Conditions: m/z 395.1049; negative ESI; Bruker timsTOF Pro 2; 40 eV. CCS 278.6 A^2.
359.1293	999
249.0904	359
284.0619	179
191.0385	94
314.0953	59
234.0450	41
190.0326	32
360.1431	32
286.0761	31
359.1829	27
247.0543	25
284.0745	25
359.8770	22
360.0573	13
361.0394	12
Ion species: [M+Cl]-. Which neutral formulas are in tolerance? C18H21ClN4O2 (+0.5 ppm), C16H26ClN2O3P (-4.0 ppm), C15H24F4O3S (-7.6 ppm), C18H26ClFO2S (+8.0 ppm), C14H25N4O3PS (-8.3 ppm); 90 CHNOPSFCl formulas within 10 ppm. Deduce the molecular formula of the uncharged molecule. C18H21ClN4O2. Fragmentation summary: 359.1293 C18H20ClN4O2-, 286.0761 C15H13ClN3O-, 191.0385 C10H8ClN2-. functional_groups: amide, tertiary amine, benzene ring, morpholine, pyrrolidine, imidazole, aryl chloride. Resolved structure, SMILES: Cc1[nH]c(-c2cccc(Cl)c2)nc1C(=O)N1CC2OCCN(C)C2C1.
